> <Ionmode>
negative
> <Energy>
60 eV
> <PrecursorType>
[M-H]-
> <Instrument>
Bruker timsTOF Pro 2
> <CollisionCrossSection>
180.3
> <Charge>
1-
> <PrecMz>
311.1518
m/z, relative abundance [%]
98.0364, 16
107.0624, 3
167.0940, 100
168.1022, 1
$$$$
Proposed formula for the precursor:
C17H19N4O2-
Assignment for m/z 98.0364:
C3H4N3O-
From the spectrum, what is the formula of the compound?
C17H20N4O2
Detected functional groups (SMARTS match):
amide; benzene ring; piperidine
Structure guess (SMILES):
C1CCC(c2nc(=O)[nH][nH]2)CN1C(=O)C1Cc2ccccc2C1
